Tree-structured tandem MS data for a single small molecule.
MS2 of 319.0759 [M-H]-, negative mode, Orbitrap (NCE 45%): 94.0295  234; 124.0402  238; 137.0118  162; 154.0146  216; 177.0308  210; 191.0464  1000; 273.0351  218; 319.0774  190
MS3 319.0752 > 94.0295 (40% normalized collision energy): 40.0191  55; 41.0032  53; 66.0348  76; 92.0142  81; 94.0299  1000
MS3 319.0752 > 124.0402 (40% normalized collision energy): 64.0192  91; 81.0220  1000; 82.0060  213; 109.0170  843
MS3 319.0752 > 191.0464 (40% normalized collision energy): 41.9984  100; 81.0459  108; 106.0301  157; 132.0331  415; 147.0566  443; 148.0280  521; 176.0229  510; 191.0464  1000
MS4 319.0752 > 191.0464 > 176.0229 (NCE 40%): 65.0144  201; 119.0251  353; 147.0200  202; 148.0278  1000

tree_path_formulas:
C15H15N2O4S- -(C10H11NO3S)-> C5H4NO-
C15H15N2O4S- -(C9H9NO2S)-> C6H6NO2-
C15H15N2O4S- -(C6H8OS)-> C9H7N2O3- -(CH3)-> C8H4N2O3-
- Neutral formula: C15H16N2O4S
- Structure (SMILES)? COc1cc(=O)[nH]cc1C(=O)N1CCOC(c2ccsc2)C1
